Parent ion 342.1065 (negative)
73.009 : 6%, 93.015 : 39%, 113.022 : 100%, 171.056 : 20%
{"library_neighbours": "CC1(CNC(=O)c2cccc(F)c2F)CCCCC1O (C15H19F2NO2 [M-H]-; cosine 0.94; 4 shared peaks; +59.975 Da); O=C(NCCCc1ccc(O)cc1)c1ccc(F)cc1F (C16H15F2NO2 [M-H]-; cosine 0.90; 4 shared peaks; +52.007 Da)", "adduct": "[M-H]-", "neutral_mass": "343.1132", "formula": "C18H15F2N3O2", "precursor_ion": "C18H14F2N3O2-", "groups": "amide, benzene ring, indole, aryl fluoride", "smiles": "N(C)C(=O)Cn1ccc2ccc(NC(=O)c3cccc(F)c3F)cc21", "instrument": "Bruker timsTOF Pro 2", "collision_energy": "40 eV", "ccs": "180.0"}
